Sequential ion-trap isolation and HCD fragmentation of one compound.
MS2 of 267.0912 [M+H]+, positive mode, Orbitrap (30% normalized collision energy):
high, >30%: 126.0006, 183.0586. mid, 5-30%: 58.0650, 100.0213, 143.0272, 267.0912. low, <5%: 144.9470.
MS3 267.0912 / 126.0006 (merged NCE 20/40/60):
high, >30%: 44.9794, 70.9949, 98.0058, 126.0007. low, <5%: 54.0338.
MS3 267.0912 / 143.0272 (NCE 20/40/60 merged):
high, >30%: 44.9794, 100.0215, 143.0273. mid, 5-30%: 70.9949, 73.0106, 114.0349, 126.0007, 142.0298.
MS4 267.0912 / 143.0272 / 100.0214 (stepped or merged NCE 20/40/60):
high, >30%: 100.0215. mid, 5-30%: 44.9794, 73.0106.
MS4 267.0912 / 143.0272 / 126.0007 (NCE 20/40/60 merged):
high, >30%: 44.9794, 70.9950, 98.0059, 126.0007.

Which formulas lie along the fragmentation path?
C11H15N4O2S+, minus C6H11N3O gives C5H4NOS+
C11H15N4O2S+, minus C6H8N2O gives C5H7N2OS+, minus CHNO gives C4H6NS+
C11H15N4O2S+, minus C6H8N2O gives C5H7N2OS+, minus H3N gives C5H4NOS+
Composition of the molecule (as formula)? C11H14N4O2S
Give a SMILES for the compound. CC(C)(NC(=O)c1scnc1C)c1noc(C)n1
